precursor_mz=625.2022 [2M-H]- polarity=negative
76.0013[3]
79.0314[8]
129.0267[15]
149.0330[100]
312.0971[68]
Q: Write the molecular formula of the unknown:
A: C14H14F3N3O2
Q: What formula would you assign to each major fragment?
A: 149.0330 C5H4F3N2-, 129.0267 C5H3F2N2-
Q: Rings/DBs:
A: 8
Q: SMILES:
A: Cc1c(C(F)(F)F)n[nH]c1C(=O)NCc1ccc(CO)cc1
Q: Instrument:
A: Bruker timsTOF Pro 2
Q: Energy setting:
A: 60 eV
Q: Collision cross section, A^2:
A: 217.0
